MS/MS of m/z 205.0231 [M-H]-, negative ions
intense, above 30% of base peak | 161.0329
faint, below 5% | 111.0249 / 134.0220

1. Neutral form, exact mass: 206.0303
2. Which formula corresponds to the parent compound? C7H5F3N2O2
3. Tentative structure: FC(F)(F)c1ccnc(N)c1C(=O)O
4. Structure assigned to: 2-AMINO-4-(TRIFLUOROMETHYL)NICOTINIC ACID
5. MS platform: Orbitrap ID-X
6. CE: NCE 20%
